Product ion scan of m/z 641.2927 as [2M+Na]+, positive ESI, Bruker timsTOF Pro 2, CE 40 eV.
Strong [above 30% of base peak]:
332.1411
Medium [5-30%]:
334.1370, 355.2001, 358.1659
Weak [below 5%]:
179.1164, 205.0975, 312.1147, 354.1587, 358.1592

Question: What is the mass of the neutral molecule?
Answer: 309.1511
Question: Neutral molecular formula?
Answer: C15H23N3O2S
Question: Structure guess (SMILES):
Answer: Cc1ccc(CNC(=O)NCC(=O)NC2CCCCC2)s1
